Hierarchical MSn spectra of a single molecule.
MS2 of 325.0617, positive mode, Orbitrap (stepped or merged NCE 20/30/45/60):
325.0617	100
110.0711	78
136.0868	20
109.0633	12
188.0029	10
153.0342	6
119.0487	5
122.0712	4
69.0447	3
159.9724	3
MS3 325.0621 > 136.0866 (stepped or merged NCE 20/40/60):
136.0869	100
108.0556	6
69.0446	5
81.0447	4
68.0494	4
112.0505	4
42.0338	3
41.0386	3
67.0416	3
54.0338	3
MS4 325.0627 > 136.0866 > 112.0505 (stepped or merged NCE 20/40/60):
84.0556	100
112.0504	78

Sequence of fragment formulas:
C14H15Cl2N4O+ -(C7H5Cl2NO)-> C7H10N3+
Determine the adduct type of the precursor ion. [M+H]+
Which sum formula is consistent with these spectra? C14H14Cl2N4O
Which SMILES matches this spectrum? CC(C(=O)Nc1cc(Cl)ccc1Cl)N1CCn2ccnc21
